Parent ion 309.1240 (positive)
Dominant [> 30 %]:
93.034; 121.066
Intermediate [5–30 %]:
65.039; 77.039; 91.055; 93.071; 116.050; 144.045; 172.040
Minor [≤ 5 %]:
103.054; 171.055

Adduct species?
[M+H-H2O]+
Molecular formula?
C18H18N2O4
Determine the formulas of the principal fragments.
172.040 C10H6NO2+; 121.066 C8H9O+; 116.050 C8H6N+; 93.034 C6H5O+; 91.055 C7H7+
Detected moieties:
carboxylic acid; amide; benzene ring
Suggested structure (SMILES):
O=C(NC1C2CCC(C2)C1C(=O)O)c1coc(-c2ccccc2)n1
Instrument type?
Bruker timsTOF Pro 2
Energy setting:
40 eV
Collision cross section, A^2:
172.9
